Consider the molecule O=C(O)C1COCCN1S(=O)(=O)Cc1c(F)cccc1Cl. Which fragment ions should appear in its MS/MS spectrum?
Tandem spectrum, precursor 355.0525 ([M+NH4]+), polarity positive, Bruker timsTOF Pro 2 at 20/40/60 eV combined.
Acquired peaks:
86.0594;4 [C4H8NO+] 107.0291;6 [C7H4F+] 130.0515;4 [C5H8NO3+] 143.0061;100 [C7H5ClF+] 228.0576;3 274.0637;25
